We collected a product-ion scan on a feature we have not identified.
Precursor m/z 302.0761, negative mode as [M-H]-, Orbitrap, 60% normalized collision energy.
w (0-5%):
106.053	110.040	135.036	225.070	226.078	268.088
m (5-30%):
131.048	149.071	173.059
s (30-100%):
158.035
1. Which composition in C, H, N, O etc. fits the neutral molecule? C15H14FN3OS
2. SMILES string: CC(=O)Nc1ccc(NC(=S)Nc2ccc(F)cc2)cc1
